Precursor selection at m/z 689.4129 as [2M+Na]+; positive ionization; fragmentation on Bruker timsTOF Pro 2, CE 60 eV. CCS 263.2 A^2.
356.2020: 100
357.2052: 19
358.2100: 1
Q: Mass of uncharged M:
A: 333.2116
Q: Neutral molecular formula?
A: C17H29F2NO3
Q: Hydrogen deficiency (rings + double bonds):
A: 3
